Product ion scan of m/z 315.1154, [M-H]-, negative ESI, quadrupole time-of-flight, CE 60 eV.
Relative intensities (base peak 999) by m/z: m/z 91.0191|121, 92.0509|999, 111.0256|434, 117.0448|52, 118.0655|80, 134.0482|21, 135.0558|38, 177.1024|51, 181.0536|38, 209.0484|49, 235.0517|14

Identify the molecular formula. C17H17FN2O3
Functional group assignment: amide, phenol, benzene ring, aryl fluoride
Proposed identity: 2-fluoro-4-hydroxy-N-{4-[(propan-2-yl)carbamoyl]phenyl}benzamide
Proposed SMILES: CC(C)NC(=O)c1ccc(NC(=O)c2ccc(O)cc2F)cc1
